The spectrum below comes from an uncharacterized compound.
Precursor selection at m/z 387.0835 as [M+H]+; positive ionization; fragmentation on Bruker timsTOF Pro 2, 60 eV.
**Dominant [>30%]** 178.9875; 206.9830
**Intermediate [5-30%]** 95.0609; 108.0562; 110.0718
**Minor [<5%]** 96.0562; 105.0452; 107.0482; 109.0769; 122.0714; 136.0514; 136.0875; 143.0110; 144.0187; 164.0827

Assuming [M+H]+, what neutral mass results? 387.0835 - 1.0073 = 386.0762 Da.
Neutral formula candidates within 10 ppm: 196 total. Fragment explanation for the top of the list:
C15H15FN2O9 +0.2 ppm, 100%
C19H18N2O3S2 +0.9 ppm, 100%
C16H19O9P -1.2 ppm, 100%
C16H14ClF3N4O2 +1.3 ppm, 100%
C11H14N8O6S +1.4 ppm, 100%
On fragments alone C16H14ClF3N4O2 and C16H19O9P are a draw. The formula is C16H14ClF3N4O2 (+1.3 ppm, RDBE 10).
Assign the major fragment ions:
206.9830 C8H3ClF3O+, loss of C8H12N4O
178.9875 C7H3ClF3+, loss of C9H12N4O2
110.0718 C5H8N3+, loss of C11H7ClF3NO2
108.0562 C5H6N3+, loss of C11H9ClF3NO2
95.0609 C5H7N2+, loss of C11H8ClF3N2O2
Rough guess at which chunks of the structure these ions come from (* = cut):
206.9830 *C(=O)c1ccc(C(F)(F)F)cc1Cl
178.9875 *c1ccc(C(F)(F)F)cc1Cl
110.0718 *CN(*)c1cnn(C)c1
108.0562 *CN(*)c1cnn(C)c1
Spectrum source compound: c1(C(=O)NC2CCN(c3cnn(C)c3)C2=O)ccc(C(F)(F)F)cc1Cl, C16H14ClF3N4O2.
